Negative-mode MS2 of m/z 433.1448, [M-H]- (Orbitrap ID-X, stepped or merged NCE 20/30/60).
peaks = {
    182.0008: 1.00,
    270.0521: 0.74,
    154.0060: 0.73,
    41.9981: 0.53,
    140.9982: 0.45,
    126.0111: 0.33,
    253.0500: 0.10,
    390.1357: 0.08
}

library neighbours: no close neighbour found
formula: C21H24ClFN4O3
fragments: 253.0500 C10H10ClN4O2-, 41.9981 CNO-
diagnostic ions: 41.9981 = cyanate
smiles: CC1CN(Cc2ccc(F)cc2)CCN1C(=O)COc1ccc(Cl)cc1NC(N)=O
